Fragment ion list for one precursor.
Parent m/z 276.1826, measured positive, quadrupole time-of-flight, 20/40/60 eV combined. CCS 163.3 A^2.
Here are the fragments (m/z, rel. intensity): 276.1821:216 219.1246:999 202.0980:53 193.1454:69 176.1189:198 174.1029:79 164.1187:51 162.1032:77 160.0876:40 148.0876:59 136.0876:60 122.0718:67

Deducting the [M+H]+ adduct from the precursor gives 276.1826 - 1.0073 = 275.1753 Da.
Formula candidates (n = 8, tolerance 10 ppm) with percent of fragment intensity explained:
C14H21N5O +2.6 ppm, 100%
C14H29NS2 +4.3 ppm, 57%
C9H21F4N5 +7.3 ppm, 0%
C13H25NO5 +7.5 ppm, 0%
The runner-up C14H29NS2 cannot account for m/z 176.1189, which C14H21N5O explains as C10H14N3+.
Fragment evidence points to C14H21N5O; deviation +2.6 ppm, 7 rings plus double bonds.
MS2 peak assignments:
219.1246 C11H15N4O+, loss of C3H7N
193.1454 C10H17N4+, loss of C4H5NO
176.1189 C10H14N3+, loss of C4H8N2O
174.1029 C10H12N3+, loss of C4H10N2O
162.1032 C9H12N3+, loss of C5H10N2O
Bond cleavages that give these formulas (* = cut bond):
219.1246 *C(=O)N1CCCC(c2n[nH]c(C3CC3)n2)C1
193.1454 *N1CCCC(c2n[nH]c(C3CC3)n2)C1
176.1189 *CCCC(C*)c1n[nH]c(C2CC2)n1
174.1029 *CCCC(C*)c1n[nH]c(C2CC2)n1
Result: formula C14H21N5O, SMILES C=CCNC(=O)N1CCCC(c2n[nH]c(C3CC3)n2)C1
Exact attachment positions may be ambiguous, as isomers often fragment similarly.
